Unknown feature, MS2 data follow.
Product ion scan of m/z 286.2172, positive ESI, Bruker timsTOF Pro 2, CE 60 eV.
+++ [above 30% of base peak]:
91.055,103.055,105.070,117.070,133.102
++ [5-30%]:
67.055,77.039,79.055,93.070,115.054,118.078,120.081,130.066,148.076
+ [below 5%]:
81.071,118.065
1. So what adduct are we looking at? [M+H-H2O]+
2. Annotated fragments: 133.102 C10H13+, 118.078 C9H10+, 117.070 C9H9+, 105.070 C8H9+, 103.055 C8H7+, 91.055 C7H7+, 79.055 C6H7+, 77.039 C6H5+
3. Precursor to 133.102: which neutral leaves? C9H15NO
4. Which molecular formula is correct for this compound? C19H29NO2
5. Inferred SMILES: CC(C)c1cccc(CC(=O)NCC2(O)CCCC2(C)C)c1
